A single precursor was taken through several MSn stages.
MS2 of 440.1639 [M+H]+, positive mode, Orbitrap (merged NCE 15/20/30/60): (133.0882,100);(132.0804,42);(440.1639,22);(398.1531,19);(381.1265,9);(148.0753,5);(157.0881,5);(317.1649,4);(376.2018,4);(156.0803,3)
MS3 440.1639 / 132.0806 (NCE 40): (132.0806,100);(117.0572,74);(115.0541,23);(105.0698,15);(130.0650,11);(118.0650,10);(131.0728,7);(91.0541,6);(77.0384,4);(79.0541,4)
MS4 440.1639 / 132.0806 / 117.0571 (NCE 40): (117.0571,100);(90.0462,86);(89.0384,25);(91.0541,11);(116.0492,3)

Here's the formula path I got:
C23H26N3O4S+, minus C14H16N2O4S gives C9H10N+, minus CH3 gives C8H7N+
Formula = C23H25N3O4S
Smiles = CCc1noc(NC(C)=O)c1-c1ccc(C)c(S(=O)(=O)N2CCCc3ccccc32)c1
Name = N-{3-ETHYL-4-[4-METHYL-3-(1,2,3,4-TETRAHYDROQUINOLINE-1-SULFONYL)PHENYL]-1,2-OXAZOL-5-YL}ACETAMIDE
